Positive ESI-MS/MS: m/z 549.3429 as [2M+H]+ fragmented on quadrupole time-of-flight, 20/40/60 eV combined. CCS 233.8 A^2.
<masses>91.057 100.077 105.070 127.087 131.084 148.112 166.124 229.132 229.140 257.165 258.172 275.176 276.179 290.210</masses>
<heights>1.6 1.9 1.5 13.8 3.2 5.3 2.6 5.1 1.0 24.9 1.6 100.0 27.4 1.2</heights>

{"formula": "C16H22N2O2", "precursor_ion": "C32H45N4O4+", "groups": "amide, alcohol, nitrile, benzene ring", "smiles": "CC(C)(C#N)CC(=O)NCC(CCO)c1ccccc1", "name": "3-cyano-N-(4-hydroxy-2-phenylbutyl)-3,3-dimethylpropanamide"}
